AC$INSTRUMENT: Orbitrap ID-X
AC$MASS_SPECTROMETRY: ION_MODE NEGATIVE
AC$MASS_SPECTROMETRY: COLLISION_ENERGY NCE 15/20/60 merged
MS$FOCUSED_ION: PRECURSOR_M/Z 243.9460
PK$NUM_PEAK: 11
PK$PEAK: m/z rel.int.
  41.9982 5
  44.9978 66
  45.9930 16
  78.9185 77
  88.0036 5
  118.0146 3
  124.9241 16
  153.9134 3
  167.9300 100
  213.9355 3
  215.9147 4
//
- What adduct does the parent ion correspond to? [M+HCOO]-
- What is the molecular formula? C3H6BrNO4
- what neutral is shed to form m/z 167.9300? C2H4O3
- Diagnostic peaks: 78.9185 = bromide
- Likely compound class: Organic 1,3-dipolar compounds > Allyl-type 1,3-dipolar organic compounds > Organic nitro compounds
- Suggested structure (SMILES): O=[N+]([O-])C(Br)(CO)CO
- Can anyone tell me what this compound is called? bronopol
